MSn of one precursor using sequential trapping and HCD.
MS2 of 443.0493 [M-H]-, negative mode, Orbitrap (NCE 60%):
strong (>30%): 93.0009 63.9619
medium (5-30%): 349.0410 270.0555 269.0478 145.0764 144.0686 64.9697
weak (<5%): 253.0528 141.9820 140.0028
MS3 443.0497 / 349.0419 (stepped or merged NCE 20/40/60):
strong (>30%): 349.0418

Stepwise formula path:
C18H20ClN2O5S2-, minus C2H6O2S gives C16H14ClN2O3S-
Question: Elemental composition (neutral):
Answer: C18H21ClN2O5S2
Question: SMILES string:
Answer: S(=O)(=O)(CC)N1CCCc2cc(NS(=O)(=O)c3cc(Cl)ccc3OC)ccc21
